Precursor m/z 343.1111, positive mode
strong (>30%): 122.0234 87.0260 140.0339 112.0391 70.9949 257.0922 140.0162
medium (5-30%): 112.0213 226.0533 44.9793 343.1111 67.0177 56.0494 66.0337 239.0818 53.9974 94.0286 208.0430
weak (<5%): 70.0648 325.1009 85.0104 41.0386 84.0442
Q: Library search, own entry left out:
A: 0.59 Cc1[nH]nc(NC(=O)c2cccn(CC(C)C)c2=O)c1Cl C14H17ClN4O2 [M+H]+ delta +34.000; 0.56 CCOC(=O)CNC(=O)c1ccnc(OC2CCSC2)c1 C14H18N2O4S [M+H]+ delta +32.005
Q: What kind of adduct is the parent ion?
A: [M+H]+
Q: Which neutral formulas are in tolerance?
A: C18H18N2O3S (0.0 ppm), C18H16ClFN4 (-2.7 ppm), C15H19FN2O4S (-3.3 ppm); 45 CHNOPSFCl formulas within 5 ppm
Q: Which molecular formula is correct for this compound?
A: C18H18N2O3S
Q: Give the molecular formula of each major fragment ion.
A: 257.0922 C14H13N2O3+, 239.0818 C14H11N2O2+, 122.0234 C6H4NO2+, 94.0286 C5H4NO+, 87.0260 C4H7S+, 70.9949 C3H3S+, 66.0337 C4H4N+, 44.9793 CHS+
Q: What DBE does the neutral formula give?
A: 11
Q: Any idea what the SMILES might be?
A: c1ccnc(OC2CCSC2)c1C(=O)Nc1cccc(C(C)=O)c1
Q: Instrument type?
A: Orbitrap ID-X, MSn scans merged into one pseudo-MS2
Q: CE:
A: NCE 20/30/40/60 merged
